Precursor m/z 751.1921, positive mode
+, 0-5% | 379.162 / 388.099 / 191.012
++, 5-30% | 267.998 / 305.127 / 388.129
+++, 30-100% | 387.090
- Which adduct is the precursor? [2M+Na]+
- Monoisotopic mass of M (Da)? 364.1005
- Molecular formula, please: C16H17FN4O3S
- Instrument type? Bruker timsTOF Pro 2
- CE: stepped 20/40/60 eV
